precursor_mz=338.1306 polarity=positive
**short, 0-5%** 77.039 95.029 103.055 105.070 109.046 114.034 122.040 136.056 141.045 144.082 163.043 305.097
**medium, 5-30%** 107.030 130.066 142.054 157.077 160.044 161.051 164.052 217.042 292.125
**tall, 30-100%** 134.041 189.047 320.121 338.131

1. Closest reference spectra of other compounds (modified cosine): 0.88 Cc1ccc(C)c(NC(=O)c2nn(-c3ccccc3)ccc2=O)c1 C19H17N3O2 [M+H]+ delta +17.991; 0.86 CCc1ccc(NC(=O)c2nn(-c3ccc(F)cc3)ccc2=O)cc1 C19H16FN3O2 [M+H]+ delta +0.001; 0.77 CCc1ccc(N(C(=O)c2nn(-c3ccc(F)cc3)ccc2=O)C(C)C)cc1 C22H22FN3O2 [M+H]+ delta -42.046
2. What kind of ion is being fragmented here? [M+H]+
3. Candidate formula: C19H16FN3O2
4. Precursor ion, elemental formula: C19H17FN3O2+
5. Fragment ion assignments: 320.121 C19H15FN3O+, 292.125 C18H15FN3+, 217.042 C11H6FN2O2+, 189.047 C10H6FN2O+, 161.051 C9H6FN2+, 160.044 C9H5FN2+, 109.046 C7H6F+, 95.029 C6H4F+
6. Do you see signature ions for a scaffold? 109.046 = fluorobenzyl; 77.039 = phenyl
7. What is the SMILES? O=C(Nc1c(C)cccc1C)c1nn(-c2ccc(F)cc2)ccc1=O
8. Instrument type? Bruker timsTOF Pro 2
9. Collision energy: 20/40/60 eV combined
10. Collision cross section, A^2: 181.6
